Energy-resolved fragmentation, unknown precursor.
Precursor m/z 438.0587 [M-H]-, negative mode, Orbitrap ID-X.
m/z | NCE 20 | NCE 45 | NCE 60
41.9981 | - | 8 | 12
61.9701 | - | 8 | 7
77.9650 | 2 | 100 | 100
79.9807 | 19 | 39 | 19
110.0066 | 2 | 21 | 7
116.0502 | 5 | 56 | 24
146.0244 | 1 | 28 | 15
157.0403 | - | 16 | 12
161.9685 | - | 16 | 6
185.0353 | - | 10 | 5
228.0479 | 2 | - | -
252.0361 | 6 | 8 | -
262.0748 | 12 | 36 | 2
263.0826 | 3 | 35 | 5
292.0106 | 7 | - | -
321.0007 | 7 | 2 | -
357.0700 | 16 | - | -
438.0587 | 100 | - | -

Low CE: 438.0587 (C21H16N3O4S2-) most intense. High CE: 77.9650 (NO2S-) most intense.
1. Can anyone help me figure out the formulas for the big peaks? 357.0700 C21H13N2O2S-, 263.0826 C16H11N2O2-, 262.0748 C16H10N2O2-, 161.9685 C4H4NO2S2-, 157.0403 C9H5N2O-, 116.0502 C8H6N-, 110.0066 C5H4NS-, 79.9807 H2NO2S-
2. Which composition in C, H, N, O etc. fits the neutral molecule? C21H17N3O4S2
3. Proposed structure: NS(=O)(=O)c1ccc(CNC(=O)c2ccccc2-c2ncc(-c3ccccc3)o2)s1
